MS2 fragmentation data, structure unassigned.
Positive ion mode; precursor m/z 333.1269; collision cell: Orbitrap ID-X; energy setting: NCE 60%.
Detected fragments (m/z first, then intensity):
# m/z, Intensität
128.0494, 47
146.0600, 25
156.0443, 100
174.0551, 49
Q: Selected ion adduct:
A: [M+H]+
Q: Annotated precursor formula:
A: C17H21N2O3S+
Q: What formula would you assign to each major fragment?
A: 156.0443 C10H6NO+, 128.0494 C9H6N+
Q: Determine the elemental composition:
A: C17H20N2O3S
Q: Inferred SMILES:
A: CS(=O)(=O)C1CCCN(C(=O)c2cccc3cccnc23)CC1
